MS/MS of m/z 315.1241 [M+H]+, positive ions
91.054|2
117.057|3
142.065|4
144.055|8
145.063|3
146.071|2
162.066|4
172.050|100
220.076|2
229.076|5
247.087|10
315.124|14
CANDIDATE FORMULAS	C19H14N4O (+0.2 ppm), C11H24ClN2O4P (+1.9 ppm), C9H23N4O4PS (-3.0 ppm); 23 CHNOPSFCl formulas within 5 ppm
FORMULA	C19H14N4O
SMILES	O=C(Nc1ccc2ccccc2c1)c1ccc(-n2cccn2)nc1
INSTRUMENT	Orbitrap ID-X
COLLISION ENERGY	45% (normalized)
